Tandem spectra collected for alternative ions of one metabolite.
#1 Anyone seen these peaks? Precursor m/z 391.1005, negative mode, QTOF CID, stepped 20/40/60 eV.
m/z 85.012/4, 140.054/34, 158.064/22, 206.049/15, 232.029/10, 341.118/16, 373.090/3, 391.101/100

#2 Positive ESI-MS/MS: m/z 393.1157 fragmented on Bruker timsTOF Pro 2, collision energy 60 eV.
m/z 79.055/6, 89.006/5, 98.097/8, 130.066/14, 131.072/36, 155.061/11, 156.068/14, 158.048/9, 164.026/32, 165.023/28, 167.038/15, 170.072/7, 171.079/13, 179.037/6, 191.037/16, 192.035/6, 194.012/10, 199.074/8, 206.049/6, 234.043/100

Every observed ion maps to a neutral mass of 392.1078 from 391.1005 as [M-H]-, 392.1084 from 393.1157 as [M+H]+.
Question: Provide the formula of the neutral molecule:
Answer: C18H21ClN4O2S
Question: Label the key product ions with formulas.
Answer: from the [M+H]+ precursor, 234.043 C11H9ClN3O+, 191.037 C10H8ClN2+, 179.037 C9H8ClN2+, 170.072 C10H8N3+, 155.061 C10H7N2+
Question: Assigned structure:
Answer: n1c(NC(=O)N2CCC3CCC(C2)S3=O)cc(C)n1-c1cccc(Cl)c1
Question: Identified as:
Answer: N-[1-(3-chlorophenyl)-5-methyl-1H-pyrazol-3-yl]-9-oxo-9lambda4-thia-3-azabicyclo[4.2.1]nonane-3-carboxamide
